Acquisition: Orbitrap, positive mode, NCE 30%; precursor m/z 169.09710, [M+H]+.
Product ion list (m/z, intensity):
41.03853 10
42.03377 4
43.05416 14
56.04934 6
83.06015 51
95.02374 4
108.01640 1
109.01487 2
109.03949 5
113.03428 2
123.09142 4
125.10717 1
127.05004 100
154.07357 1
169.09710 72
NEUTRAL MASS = 168.0899
FRAGMENTS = 127.05004 C5H7N2O2+; 109.03949 C5H5N2O+; 83.06015 C4H7N2+; 43.05416 C3H7+; 41.03853 C3H5+
NEUTRAL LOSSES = C3H6 (propene) to 127.05004
FORMULA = C8H12N2O2
RDBE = 4
SMILES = CC(C)c1cc(C(=O)O)n(C)n1
